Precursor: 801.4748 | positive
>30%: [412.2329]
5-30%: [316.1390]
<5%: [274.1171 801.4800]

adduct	[2M+Na]+
formula	C20H31N5O3
precursor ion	C40H62N10NaO6+
smiles	NC(=O)NC1(C(=O)N2CCCC(Cc3nc(C4CCCCCC4)no3)C2)CC1
instrument	Bruker timsTOF Pro 2
collision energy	20/40/60 eV combined
ccs	293.8
